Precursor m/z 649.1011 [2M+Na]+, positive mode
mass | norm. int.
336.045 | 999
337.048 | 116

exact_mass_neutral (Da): 313.0555. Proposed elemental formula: C12H15N3O3S2. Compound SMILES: c1(C2CC2)nc(CS(=O)(=O)Cc2csc(CC)n2)no1. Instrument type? Bruker timsTOF Pro 2. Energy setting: stepped 20/40/60 eV. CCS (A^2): 237.2.
